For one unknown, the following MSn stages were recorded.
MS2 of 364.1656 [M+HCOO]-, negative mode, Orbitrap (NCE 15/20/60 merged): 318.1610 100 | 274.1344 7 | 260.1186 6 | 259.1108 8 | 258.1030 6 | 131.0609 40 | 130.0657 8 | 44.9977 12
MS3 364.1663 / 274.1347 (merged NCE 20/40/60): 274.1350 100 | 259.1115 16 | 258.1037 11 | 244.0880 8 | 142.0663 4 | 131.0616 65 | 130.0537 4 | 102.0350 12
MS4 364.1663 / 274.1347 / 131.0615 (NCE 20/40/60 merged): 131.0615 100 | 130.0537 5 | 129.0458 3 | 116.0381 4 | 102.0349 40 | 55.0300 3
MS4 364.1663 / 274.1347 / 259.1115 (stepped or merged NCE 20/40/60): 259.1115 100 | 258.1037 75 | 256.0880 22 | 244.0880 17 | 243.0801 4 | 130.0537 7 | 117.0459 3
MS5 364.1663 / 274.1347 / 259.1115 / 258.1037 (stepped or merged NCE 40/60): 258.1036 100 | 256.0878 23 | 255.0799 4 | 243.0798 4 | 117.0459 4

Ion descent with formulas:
C21H22N3O3-, minus C3H6O3 gives C18H16N3-, minus C10H9N gives C8H7N2-
C21H22N3O3-, minus C3H6O3 gives C18H16N3-, minus CH3 gives C17H13N3-, minus H gives C17H12N3-
formula: C20H21N3O
smiles: c1ccc2c(c1)nc(Cc1c(C)[nH]c3ccccc13)n2CC(C)O
